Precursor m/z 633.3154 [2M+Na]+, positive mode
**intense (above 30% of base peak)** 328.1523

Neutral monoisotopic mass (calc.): 305.1627. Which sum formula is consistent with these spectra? C17H23NO4. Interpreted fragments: 328.1523 C17H23NNaO4+. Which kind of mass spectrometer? Bruker timsTOF Pro 2. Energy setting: 40 eV. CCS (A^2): 242.1.
